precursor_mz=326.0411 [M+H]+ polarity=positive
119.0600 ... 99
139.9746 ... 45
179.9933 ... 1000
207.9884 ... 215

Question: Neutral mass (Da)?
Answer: 325.0344
Question: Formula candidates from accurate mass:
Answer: C11H3F4N7O (+0.9 ppm), C16H11N3OS2 (-1.6 ppm), C18H12ClNOS (+3.1 ppm), C9H8FN9S2 (+3.1 ppm), C10H16ClF4NS2 (-3.3 ppm); 44 CHNOPSFCl formulas within 5 ppm
Question: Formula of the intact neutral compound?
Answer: C16H11N3OS2
Question: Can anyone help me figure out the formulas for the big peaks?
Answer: 179.9933 C8H6NS2+; 119.0600 C7H7N2+
Question: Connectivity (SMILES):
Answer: c1ccc(-c2noc(Cc3nc(-c4cccs4)cs3)n2)cc1
Question: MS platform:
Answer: Orbitrap ID-X
Question: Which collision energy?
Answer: NCE 30
